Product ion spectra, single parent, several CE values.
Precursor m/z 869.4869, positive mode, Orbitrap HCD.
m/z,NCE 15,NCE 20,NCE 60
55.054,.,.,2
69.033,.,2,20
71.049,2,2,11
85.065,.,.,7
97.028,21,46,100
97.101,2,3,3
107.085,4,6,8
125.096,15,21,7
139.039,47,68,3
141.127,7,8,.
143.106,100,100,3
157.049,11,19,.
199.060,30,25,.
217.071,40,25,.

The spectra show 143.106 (C8H15O2+) as the strongest signal at low energy, with 97.028 (C5H5O2+) taking its place at high energy.
1. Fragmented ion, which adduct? [M+H]+
2. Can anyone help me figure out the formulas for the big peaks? 217.071 C9H13O6+; 199.060 C9H11O5+; 157.049 C7H9O4+; 143.106 C8H15O2+; 139.039 C7H7O3+; 125.096 C8H13O+; 97.028 C5H5O2+; 71.049 C4H7O+
3. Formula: C45H72O16
4. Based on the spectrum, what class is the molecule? Lipids and lipid-like molecules > Steroids and steroid derivatives > Steroidal glycosides
5. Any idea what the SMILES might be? C12(C)CC(O)C(C3(C)CCC(C(C)(C)O)O3)C1(C)CCC13CC14CCC(OC1OCC(OC(C)=O)C(O)C1OC(C)=O)C(C)(C)C4C(OC1OC(CO)C(O)C(O)C1O)CC23
6. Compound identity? Isoastragaloside I
7. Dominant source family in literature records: Fabaceae
